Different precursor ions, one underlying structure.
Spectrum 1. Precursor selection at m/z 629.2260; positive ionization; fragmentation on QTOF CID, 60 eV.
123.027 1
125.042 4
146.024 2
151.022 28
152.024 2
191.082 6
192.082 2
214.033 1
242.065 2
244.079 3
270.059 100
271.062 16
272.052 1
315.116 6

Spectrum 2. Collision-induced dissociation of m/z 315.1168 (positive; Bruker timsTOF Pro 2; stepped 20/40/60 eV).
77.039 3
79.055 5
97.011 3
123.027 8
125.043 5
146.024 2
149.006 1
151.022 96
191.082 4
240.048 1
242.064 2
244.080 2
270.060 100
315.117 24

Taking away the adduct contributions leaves 314.1094 from 629.2260 as [2M+H]+; 314.1095 from 315.1168 as [M+H]+.
Provide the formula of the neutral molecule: C17H18N2O2S. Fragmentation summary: from the [M+H]+ precursor, 270.060 C15H12NO2S+; 151.022 C8H7OS+; 125.043 C7H9S+; 123.027 C7H7S+; 79.055 C6H7+. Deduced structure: CCNC(=O)c1cccc(NC(=O)c2cc3c(s2)CCC3)c1.
